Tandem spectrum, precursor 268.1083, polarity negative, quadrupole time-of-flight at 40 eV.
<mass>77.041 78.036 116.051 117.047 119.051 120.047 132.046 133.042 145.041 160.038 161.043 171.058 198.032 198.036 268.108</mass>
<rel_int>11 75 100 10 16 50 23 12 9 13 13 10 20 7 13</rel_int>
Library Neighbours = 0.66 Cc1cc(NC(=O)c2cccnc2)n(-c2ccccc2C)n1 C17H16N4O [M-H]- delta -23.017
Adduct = [M-H]-
Neutral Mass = 269.1164
Candidate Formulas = C15H15N3O2 (-3.2 ppm), C7H17ClFN7O (-4.2 ppm), C8H15N9S (-5.7 ppm); 19 CHNOPSFCl formulas within 10 ppm
Formula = C15H15N3O2
Fragments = 132.046 C8H6NO-; 120.047 C7H6NO-; 119.051 C8H7O-; 116.051 C8H6N-; 78.036 C5H4N-
Smiles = n1ccc(CNC(=O)CNC(=O)c2ccccc2)cc1
